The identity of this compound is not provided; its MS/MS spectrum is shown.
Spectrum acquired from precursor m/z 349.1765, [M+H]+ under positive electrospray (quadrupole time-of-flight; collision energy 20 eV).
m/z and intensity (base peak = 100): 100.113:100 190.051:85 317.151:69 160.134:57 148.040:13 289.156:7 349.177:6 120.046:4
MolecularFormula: C18H24N2O5
Elucidated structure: COC(=O)C(CC(C)C)N(C)C(=O)CC1Oc2ccccc2NC1=O
